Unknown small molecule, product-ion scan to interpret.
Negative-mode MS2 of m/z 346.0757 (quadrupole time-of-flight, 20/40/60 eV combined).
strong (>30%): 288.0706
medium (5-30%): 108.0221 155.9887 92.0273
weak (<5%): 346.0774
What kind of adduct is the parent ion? [M-H]-
Molecular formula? C17H17NO5S
Structure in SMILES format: Cc1cccc2c1CCN2S(=O)(=O)c1ccc(OCC(=O)O)cc1
